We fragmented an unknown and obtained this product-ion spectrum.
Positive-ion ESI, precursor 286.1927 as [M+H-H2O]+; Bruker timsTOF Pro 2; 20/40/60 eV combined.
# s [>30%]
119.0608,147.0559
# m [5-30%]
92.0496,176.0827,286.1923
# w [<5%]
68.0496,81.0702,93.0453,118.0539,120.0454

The [M+H-H2O]+ assignment implies a neutral mass of 286.1927 + 17.0033 = 303.1960 Da.
How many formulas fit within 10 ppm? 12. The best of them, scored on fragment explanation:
C14H26FN3O3 +0.6 ppm, 10%
C17H25N3O2 +4.3 ppm, 98%
C10H22FN9O +9.4 ppm, 33%
Assigning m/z 147.0559 as C8H7N2O+ works for C17H25N3O2; the same peak has no subformula in C10H22FN9O.
On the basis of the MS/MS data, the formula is C17H25N3O2 (+4.3 ppm; 7 rings and double bonds).
Assign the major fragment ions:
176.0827 C9H10N3O+, loss of C8H14
147.0559 C8H7N2O+, loss of C9H17N
119.0608 C7H7N2+, loss of C10H17NO
Structure: CC(C)(CNC(=O)c1cnc(C2CC2)nc1)C1(O)CCCC1 (C17H25N3O2).
